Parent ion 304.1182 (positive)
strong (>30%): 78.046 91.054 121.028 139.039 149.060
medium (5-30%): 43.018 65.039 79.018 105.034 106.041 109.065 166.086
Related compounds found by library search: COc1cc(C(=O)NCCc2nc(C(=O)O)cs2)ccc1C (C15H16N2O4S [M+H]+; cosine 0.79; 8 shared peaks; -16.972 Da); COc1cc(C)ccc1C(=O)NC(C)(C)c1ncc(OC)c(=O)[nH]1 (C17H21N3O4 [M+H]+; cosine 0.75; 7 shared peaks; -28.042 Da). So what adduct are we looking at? [M+H]+. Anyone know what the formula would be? C16H17NO5. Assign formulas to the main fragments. 149.060 C9H9O2+, 139.039 C7H7O3+, 121.028 C7H5O2+, 91.054 C7H7+, 78.046 C6H6+. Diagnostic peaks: 105.034 = benzoyl. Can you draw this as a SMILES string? COc1ccc(C)cc1C(=O)NCc1cc(C(=O)O)c(C)o1. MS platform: Orbitrap ID-X, MSn scans merged into one pseudo-MS2. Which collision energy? stepped or merged NCE 15/20/40/60.
